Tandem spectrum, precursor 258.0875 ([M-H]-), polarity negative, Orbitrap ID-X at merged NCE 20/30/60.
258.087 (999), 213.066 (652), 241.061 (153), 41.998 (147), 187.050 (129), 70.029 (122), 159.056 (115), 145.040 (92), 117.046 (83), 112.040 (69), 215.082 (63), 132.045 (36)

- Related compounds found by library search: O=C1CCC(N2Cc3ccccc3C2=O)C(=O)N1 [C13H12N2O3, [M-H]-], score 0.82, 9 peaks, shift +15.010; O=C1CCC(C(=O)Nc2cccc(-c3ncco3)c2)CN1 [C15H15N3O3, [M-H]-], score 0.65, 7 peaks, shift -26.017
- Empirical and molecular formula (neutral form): C13H13N3O3
- Ion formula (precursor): C13H12N3O3-
- Characteristic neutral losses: H3N (ammonia) to 241.061, CH3NO (formamide (or NH3 + CO)) to 213.066
- Any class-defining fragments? 41.998 = cyanate
- Class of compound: Organoheterocyclic compounds > Isoindoles and derivatives > Isoindolines
- Can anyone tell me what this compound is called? Lenalidomide
- Structure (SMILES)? Nc1cccc2c1CN(C1CCC(=O)NC1=O)C2=O
